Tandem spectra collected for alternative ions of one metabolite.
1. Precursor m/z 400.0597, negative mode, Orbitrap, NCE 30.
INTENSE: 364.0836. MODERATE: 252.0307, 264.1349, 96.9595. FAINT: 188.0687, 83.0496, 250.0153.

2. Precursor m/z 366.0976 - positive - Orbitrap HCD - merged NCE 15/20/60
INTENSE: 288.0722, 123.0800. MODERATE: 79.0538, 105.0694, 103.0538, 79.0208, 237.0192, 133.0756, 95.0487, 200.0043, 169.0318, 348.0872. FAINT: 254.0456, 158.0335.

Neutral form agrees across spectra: 365.0903 from 400.0597 as [M+Cl]-; 365.0903 from 366.0976 as [M+H]+.
{"formula": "C15H18F3NO4S", "fragments": "from the [M+Cl]- precursor, 364.0836 C15H17F3NO4S-, 96.9595 HO4S-, 83.0496 C5H7O-", "smiles": "CS(=O)(=O)c1cc(CNC(=O)C2(O)CCCC2)cc(C(F)(F)F)c1"}
